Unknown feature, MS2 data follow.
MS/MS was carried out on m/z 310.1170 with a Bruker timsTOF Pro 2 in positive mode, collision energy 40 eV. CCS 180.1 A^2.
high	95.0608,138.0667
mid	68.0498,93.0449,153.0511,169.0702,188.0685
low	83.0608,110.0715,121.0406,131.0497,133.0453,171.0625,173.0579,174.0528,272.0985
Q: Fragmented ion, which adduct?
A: [M+H]+
Q: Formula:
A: C15H14F3N3O
Q: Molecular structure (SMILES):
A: Cc1cnc(C(=O)NC(C)c2cccc(C(F)(F)F)c2)cn1
